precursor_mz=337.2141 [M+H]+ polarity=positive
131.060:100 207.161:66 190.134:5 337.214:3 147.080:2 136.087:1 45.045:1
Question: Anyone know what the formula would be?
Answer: C19H24N6
Question: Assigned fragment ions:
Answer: 207.161 C11H19N4+; 190.134 C11H16N3+; 131.060 C8H7N2+
Question: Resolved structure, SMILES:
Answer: c12ccc(CNC3CCN(c4cc(CC)ncn4)CC3)cc1[nH]cn2
Question: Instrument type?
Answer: Orbitrap ID-X
Question: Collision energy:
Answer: NCE 30%
